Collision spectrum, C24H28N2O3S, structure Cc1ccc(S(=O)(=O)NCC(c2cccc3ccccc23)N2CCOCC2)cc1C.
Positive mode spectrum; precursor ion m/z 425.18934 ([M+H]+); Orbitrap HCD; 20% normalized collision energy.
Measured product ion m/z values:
+++ [>30%]: 153.06976
++ [5-30%]: 88.07554, 186.05834, 425.18912
+ [<5%]: 169.03190, 169.08864, 338.12095
